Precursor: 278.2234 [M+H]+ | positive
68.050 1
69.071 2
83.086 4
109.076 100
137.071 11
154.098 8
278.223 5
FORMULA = C16H27N3O
FRAGMENTS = 154.098 C7H12N3O+, 137.071 C7H9N2O+, 109.076 C6H9N2+
SMILES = CCCC1CCC(NC(=O)Cc2c(C)n[nH]c2C)CC1
NAME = 2-(3,5-dimethyl-1H-pyrazol-4-yl)-N-(4-propylcyclohexyl)acetamide
INSTRUMENT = Bruker timsTOF Pro 2
COLLISION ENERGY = 40 eV
CCS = 184.7
